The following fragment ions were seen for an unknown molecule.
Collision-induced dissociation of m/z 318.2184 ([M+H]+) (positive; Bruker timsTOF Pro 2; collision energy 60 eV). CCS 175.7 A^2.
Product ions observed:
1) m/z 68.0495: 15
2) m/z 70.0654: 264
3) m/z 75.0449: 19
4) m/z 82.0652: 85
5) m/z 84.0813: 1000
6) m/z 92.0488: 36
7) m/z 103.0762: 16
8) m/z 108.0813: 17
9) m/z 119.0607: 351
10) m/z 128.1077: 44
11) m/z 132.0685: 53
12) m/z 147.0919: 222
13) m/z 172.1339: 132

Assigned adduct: [M+H]+. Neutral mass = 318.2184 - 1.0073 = 317.2111 Da.
Neutral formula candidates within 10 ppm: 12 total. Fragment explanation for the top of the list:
C15H28FN3O3 -1.1 ppm, 70%
C18H27N3O2 +2.5 ppm, 98%
C16H32NO3P -2.7 ppm, 70%
C15H31N3O2S -8.1 ppm, 70%
The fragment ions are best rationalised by C18H27N3O2 (delta +2.5 ppm, RDBE 7).
Going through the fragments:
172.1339 C9H18NO2+, loss of C9H10N2
147.0919 C9H11N2+, loss of C9H17NO2
132.0685 C8H8N2+, loss of C10H20NO2
119.0607 C7H7N2+, loss of C11H21NO2
84.0813 C5H10N+, loss of C13H18N2O2
82.0652 C5H8N+, loss of C13H20N2O2
70.0654 C4H8N+, loss of C14H20N2O2; pyrrolinium (proline/pyrrolidine immonium)
For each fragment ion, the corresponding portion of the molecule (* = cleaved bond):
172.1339 *C1CCCN1CC(O)COCC
147.0919 *c1nc2ccccc2n1CC
132.0685 *Cn1c(*)nc2ccccc21
119.0607 *c1nc2ccccc2n1*
Everything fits CCOCC(O)CN1CCCC1c1nc2ccccc2n1CC, a C18H27N3O2 molecule.
